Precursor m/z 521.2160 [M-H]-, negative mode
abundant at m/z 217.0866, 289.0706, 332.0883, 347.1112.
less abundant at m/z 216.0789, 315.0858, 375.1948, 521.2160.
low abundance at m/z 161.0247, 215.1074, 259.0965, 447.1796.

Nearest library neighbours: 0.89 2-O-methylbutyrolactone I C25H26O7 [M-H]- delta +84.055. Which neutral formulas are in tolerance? C17H38ClF2N8O2PS (0.0 ppm), C23H39O11P (+0.5 ppm), C30H34O8 (-4.0 ppm), C26H33ClF2N4O3 (+4.5 ppm); 175 CHNOPSFCl formulas within 5 ppm. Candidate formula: C30H34O8. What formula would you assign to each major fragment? 347.1112 C18H19O7-; 332.0883 C17H16O7-; 315.0858 C17H15O6-; 289.0706 C15H13O6-; 217.0866 C13H13O3-. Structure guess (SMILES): C(c1ccc(O)c(CC=C(C)C)c1)C1(C(=O)OC)OC(=O)C(OC)=C1c1cc(O)c(O)c(CC=C(C)C)c1. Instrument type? Orbitrap ID-X. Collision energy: stepped or merged NCE 20/30/60.
